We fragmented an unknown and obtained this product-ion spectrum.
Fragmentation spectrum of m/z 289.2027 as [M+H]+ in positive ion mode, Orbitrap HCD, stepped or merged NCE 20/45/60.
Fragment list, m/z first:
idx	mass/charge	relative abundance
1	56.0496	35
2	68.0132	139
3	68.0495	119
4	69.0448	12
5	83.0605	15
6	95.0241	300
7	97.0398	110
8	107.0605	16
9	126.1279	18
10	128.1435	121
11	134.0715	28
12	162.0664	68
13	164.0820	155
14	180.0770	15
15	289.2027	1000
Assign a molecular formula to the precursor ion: C16H25N4O+
Fragment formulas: 164.0820 C8H10N3O+, 162.0664 C8H8N3O+, 128.1435 C8H18N+, 68.0495 C4H6N+, 68.0132 C3H2NO+, 56.0496 C3H6N+
Chemical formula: C16H24N4O
What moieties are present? amide; aniline nitrogen; piperidine; pyrimidine
What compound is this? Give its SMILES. CCC1(C)CCN(C(=O)c2cnc(C3CC3)nc2N)CC1
